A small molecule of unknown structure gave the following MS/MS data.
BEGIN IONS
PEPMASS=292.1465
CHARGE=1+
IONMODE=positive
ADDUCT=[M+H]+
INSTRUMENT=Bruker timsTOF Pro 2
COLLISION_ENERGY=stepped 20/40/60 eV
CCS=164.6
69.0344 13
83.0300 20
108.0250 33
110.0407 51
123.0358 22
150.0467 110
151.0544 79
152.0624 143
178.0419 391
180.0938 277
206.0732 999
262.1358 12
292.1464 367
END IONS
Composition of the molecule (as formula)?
C15H18FN3O2
Propose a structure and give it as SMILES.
CCn1c(NC(=O)C2CCOC2C)nc2cc(F)ccc21
